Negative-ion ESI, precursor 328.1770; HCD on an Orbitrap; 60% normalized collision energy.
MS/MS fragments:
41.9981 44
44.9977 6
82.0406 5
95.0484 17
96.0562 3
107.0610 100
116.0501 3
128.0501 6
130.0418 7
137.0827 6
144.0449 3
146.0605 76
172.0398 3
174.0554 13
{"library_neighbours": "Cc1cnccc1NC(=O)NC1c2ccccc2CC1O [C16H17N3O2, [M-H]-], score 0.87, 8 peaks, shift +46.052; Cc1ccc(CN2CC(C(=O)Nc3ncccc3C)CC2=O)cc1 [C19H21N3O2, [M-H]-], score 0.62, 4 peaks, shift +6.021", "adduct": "[M-H]-", "candidate_formulas": "C12H23F4N5O (+1.2 ppm), C16H27NO6 (+1.3 ppm), C17H23N5O2 (-2.7 ppm); 14 CHNOPSFCl formulas within 5 ppm", "formula": "C17H23N5O2", "precursor_ion": "C17H22N5O2-", "fragments": "146.0605 C9H8NO-; 107.0610 C6H7N2-; 41.9981 CNO-"}
